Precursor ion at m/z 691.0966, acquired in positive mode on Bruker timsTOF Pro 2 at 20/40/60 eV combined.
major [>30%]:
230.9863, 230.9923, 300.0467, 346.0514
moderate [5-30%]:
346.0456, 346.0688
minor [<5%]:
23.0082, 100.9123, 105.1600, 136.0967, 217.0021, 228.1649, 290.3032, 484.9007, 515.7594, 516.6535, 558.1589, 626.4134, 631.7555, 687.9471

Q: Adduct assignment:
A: [2M+H]+
Q: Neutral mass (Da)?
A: 345.0438
Q: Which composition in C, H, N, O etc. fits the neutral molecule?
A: C14H16ClNO5S
Q: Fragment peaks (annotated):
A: 346.0514 C14H17ClNO5S+
Q: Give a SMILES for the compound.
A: C(C)S(=O)(=O)c1ccc(Cl)c(C(=O)N2CCCC2C(=O)O)c1
Q: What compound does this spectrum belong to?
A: (2R)-1-[2-chloro-5-(ethanesulfonyl)benzoyl]pyrrolidine-2-carboxylic acid
